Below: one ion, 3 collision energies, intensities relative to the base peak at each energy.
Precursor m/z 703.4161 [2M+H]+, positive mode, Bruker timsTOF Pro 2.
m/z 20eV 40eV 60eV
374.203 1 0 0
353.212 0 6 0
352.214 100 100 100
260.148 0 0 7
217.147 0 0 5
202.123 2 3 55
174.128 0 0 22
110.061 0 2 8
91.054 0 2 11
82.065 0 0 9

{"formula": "C20H25N5O", "smiles": "CC(C)n1cc(C#N)c(NC(=O)C2CCCN(Cc3ccccc3)C2)n1", "name": "1-benzyl-N-[4-cyano-1-(propan-2-yl)-1H-pyrazol-3-yl]piperidine-3-carboxamide"}
